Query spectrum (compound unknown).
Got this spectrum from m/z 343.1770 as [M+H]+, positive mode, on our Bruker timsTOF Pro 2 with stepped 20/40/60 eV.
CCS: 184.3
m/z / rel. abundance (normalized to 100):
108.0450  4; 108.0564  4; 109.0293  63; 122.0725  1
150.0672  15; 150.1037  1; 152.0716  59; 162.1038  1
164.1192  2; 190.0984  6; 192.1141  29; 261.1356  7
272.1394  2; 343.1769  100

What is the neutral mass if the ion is [M+H]+? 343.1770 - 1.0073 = 342.1697 Da.
There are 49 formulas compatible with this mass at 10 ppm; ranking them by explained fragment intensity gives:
C11H22N10OS -0.4 ppm, 100%
C18H22N4O3 +1.6 ppm, 100%
C16H27N2O4P -3.3 ppm, 100%
C17H27ClN2O3 -3.8 ppm, 100%
Fragment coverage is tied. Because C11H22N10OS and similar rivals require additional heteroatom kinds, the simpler C18H22N4O3 is chosen (+1.6 ppm; RDBE 10).
My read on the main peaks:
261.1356 C13H17N4O2+, loss of C5H6O
192.1141 C10H14N3O+, loss of C8H9NO2
152.0716 C8H10NO2+, loss of C10H13N3O
150.0672 C7H8N3O+, loss of C11H15NO2
109.0293 C6H5O2+, loss of C12H18N4O
Annotated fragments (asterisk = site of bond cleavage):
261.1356 *C(=O)N1CCOC(c2ccnc(N3CCCC3)n2)C1
109.0293 *C(=O)c1ccc(C)o1
The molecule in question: 4-(5-methylfuran-2-carbonyl)-2-[2-(pyrrolidin-1-yl)pyrimidin-4-yl]morpholine (C18H22N4O3), SMILES Cc1ccc(C(=O)N2CCOC(c3ccnc(N4CCCC4)n3)C2)o1.
